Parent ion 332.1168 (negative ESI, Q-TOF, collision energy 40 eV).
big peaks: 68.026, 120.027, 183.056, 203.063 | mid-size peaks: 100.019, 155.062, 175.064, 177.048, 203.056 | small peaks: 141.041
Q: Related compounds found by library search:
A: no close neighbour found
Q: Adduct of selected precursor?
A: [M+HCOO]-
Q: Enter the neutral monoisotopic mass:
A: 287.1182
Q: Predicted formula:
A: C14H14FN5O
Q: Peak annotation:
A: 203.063 C11H8FN2O-, 183.056 C11H7N2O-, 177.048 C9H6FN2O-, 155.062 C10H7N2-, 120.027 C7H3FN-, 100.019 C7H2N-, 68.026 C2H2N3-
Q: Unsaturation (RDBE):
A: 10
Q: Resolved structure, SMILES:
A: N#Cc1ccc(N2CCC(O)(Cn3ccnn3)C2)c(F)c1
